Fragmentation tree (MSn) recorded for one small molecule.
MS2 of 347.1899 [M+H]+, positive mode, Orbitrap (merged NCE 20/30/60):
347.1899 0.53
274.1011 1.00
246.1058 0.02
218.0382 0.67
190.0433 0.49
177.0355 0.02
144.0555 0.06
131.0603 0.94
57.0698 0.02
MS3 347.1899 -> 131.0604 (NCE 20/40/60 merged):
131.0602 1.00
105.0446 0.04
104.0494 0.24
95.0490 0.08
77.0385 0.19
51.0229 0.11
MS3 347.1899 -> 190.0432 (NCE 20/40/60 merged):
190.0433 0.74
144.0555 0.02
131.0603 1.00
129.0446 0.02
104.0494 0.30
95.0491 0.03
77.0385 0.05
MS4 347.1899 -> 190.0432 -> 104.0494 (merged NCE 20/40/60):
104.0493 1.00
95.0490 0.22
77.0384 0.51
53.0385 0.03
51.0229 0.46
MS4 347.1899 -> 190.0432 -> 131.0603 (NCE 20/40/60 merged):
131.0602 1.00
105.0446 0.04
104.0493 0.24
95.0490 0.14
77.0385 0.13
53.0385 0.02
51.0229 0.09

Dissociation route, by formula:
C18H27N4OS+ -(C10H20N2OS)-> C8H7N2+
C18H27N4OS+ -(C9H19NO)-> C9H8N3S+ -(CHNS)-> C8H7N2+
{"formula": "C18H26N4OS", "smiles": "CCCCNc1nc(SCC(=O)NC(C)CC)nc2ccccc12"}
